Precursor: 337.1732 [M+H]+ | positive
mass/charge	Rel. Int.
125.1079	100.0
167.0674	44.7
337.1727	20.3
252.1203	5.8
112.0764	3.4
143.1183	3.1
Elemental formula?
C18H22F2N2O2
Formula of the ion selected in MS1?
C18H23F2N2O2+
Fragmentation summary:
252.1203 C14H16F2NO+, 167.0674 C10H9F2+, 143.1183 C7H15N2O+, 125.1079 C7H13N2+, 112.0764 C6H10NO+
Inferred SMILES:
CN(CCN1CCCC1=O)C(=O)C1(c2ccc(F)cc2F)CCC1
Instrument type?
Bruker timsTOF Pro 2
Which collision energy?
20 eV
CCS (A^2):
175.7
